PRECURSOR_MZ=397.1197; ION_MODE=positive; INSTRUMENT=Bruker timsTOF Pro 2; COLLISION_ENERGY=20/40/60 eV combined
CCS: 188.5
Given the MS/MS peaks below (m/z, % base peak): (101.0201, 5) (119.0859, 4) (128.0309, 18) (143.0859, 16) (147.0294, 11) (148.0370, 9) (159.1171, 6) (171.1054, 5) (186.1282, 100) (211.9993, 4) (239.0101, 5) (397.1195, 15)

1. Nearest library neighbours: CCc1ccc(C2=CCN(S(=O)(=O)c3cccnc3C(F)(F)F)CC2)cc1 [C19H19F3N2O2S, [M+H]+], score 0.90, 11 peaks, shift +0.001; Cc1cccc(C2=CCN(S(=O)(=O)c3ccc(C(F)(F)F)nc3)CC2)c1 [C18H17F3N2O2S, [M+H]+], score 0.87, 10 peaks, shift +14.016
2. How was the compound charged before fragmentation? [M+H]+
3. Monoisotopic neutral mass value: 396.1119
4. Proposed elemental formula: C19H19F3N2O2S
5. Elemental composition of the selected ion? C19H20F3N2O2S+
6. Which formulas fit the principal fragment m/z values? 186.1282 C13H16N+, 159.1171 C12H15+, 148.0370 C6H5F3N+, 143.0859 C11H11+, 128.0309 C6H4F2N+
7. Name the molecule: 3-{[4-(3,5-dimethylphenyl)-1,2,3,6-tetrahydropyridin-1-yl]sulfonyl}-2-(trifluoromethyl)pyridine
8. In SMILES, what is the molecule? Cc1cc(C)cc(C2=CCN(S(=O)(=O)c3cccnc3C(F)(F)F)CC2)c1
